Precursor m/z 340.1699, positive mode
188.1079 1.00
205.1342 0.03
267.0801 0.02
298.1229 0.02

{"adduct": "[M+H]+", "neutral_mass": "339.1617", "candidate_formulas": "C16H22F5NO (+1.4 ppm), C21H22FNO2 (-2.5 ppm), C16H25N3O3S (+2.8 ppm), C17H18FN7 (+5.5 ppm), C17H26NO4P (+7.9 ppm); 41 CHNOPSFCl formulas within 10 ppm", "formula": "C16H25N3O3S", "precursor_ion": "C16H26N3O3S+", "fragments": "188.1079 C12H14NO+", "groups": "lactam; sulfonamide; benzene ring", "smiles": "C(c1ccc(CNS(=O)(=O)N(C)C(C)C)cc1)N1CCCC1=O", "instrument": "Bruker timsTOF Pro 2", "collision_energy": "20 eV", "ccs": "170.4"}
